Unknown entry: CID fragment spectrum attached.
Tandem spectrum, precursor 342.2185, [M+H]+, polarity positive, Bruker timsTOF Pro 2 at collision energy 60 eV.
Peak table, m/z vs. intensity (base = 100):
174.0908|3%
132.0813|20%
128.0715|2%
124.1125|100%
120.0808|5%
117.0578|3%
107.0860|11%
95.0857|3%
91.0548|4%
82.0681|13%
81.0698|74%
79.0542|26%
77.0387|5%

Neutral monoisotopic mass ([M+H]+): 342.2185 - 1.0073 = 341.2112 Da
Formula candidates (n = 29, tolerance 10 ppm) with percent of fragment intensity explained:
C13H27N9S +0.6 ppm, 94%
C17H28FN3O3 -0.7 ppm, 94%
C20H27N3O2 +2.6 ppm, 94%
C15H25F2N7 -8.0 ppm, 94%
Although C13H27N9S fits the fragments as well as C20H27N3O2 does, the formula is C20H27N3O2 (+2.6 ppm, RDBE 9).
Reading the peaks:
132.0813 C9H10N+, loss of C11H18N2O2
124.1125 C8H14N+, loss of C12H14N2O2
120.0808 C8H10N+, loss of C12H18N2O2
117.0578 C8H7N+, loss of C12H21N2O2
107.0860 C8H11+, loss of C12H17N3O2
91.0548 C7H7+, loss of C13H21N3O2; benzyl/tropylium
81.0698 C6H9+, loss of C14H19N3O2
79.0542 C6H7+, loss of C14H21N3O2
77.0387 C6H5+, loss of C14H23N3O2; phenyl
Which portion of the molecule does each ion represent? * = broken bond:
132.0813 *c1cccc2c1CCN(*)C2
124.1125 *C1CC2CCCCC2N1
81.0698 *C1CCCCC1*
79.0542 *C1CCCCC1*
Compound: CC(=O)Nc1cccc2c1CCN(C(=O)C1CC3CCCCC3N1)C2; Formula: C20H27N3O2
